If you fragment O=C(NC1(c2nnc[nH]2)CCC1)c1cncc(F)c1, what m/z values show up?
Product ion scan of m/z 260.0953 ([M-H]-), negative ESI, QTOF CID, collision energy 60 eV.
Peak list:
68.025;10 = C2H2N3-
76.019;33 = C5H2N-
88.006;4 = C5N2-
90.022;2
92.025;78 = C4H2N3-
93.021;34 = C3HN4-
96.026;100 = C5H3FN-
105.033;12
115.019;4
117.033;3
120.057;19 = C6H6N3-
121.021;3 = C6H2FN2-
135.033;12 = C5H3N4O-
136.020;13 = C7H3FNO-
141.020;3
142.028;10
142.041;10
163.032;3 = C8H4FN2O-
169.040;4
197.035;4 = C9H3N5O-
